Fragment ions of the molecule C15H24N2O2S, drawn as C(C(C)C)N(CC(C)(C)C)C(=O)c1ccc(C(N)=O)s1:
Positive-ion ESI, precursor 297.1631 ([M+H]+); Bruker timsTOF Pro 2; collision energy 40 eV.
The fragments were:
85.0112:95 110.9902:556 128.0171:213 153.0120:24 153.9962:999 171.0227:432 210.0588:54 227.0853:83
CCS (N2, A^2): 173.1
